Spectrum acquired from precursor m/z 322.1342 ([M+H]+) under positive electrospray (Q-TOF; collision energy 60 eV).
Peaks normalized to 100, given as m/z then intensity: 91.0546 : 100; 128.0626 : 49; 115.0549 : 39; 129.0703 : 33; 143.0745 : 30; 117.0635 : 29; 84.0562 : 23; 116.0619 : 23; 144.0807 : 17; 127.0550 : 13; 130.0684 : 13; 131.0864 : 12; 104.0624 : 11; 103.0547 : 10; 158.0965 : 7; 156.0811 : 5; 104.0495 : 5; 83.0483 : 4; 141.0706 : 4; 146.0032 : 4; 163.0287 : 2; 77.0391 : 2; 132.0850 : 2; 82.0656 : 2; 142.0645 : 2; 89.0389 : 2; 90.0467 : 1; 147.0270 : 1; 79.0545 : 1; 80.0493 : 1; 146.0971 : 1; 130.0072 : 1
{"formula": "C14H19N5O2S", "smiles": "Cn1cnnc1S(=O)(=O)N1CC(CN)C(c2ccccc2)C1"}
